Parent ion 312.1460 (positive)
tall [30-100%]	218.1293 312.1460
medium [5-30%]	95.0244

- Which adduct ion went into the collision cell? [M+H]+
- Monoisotopic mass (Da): 311.1382
- Top-ranked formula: C16H17N5O2
- Deduce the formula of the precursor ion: C16H18N5O2+
- For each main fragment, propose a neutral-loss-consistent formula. 218.1293 C12H16N3O+; 95.0244 C4H3N2O+
- Substructures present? amide; benzene ring; piperazine; pyrazole
- Report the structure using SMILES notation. Cc1ccc2oc(N3CCN(C(=O)c4cn[nH]c4)CC3)nc2c1
- Which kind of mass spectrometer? Bruker timsTOF Pro 2
- Which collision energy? 20 eV
- Collision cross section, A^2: 176.5
